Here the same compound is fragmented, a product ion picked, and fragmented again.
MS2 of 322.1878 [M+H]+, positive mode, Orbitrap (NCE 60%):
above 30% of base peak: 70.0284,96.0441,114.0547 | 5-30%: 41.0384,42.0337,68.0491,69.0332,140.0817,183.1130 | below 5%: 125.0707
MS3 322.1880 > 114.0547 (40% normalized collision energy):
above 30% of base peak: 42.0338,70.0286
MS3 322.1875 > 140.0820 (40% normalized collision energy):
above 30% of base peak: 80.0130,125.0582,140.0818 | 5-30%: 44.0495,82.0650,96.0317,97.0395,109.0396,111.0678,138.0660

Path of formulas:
C15H24N5O3+ -(C10H16N4O)-> C5H8NO2+
C15H24N5O3+ -(C9H14N2O2)-> C6H10N3O+
{"formula": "C15H23N5O3", "smiles": "CN(C)c1ccc(OC2CCN(C(=O)N3CCOCC3)C2)nn1"}
